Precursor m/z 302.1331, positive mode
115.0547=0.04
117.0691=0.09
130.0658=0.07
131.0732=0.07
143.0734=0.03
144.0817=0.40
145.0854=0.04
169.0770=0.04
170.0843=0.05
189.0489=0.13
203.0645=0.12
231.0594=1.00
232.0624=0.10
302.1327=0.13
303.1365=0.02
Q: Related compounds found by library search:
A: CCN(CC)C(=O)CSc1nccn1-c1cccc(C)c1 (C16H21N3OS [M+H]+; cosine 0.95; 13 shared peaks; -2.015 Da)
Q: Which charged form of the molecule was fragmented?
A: [M+H]+
Q: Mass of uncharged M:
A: 301.1249
Q: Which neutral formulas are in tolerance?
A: C13H20FN3O2S (-0.7 ppm), C8H21ClFN7S (+2.2 ppm), C16H19N3OS (+3.1 ppm), C8H15F4N7O (-5.3 ppm), C10H19ClF3N5 (-7.6 ppm); 31 CHNOPSFCl formulas within 10 ppm
Q: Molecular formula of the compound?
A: C16H19N3OS
Q: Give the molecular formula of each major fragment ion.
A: 231.0594 C12H11N2OS+; 203.0645 C11H11N2S+; 189.0489 C10H9N2S+
Q: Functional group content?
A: amide, thioether, benzene ring, pyrrolidine, imidazole
Q: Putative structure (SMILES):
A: Cc1cccc(-n2ccnc2SCC(=O)N2CCCC2)c1
Q: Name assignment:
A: 2-{[1-(3-methylphenyl)-1H-imidazol-2-yl]sulfanyl}-1-(pyrrolidin-1-yl)ethan-1-one
Q: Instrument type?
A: Bruker timsTOF Pro 2
Q: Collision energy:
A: stepped 20/40/60 eV
Q: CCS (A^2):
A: 173.4
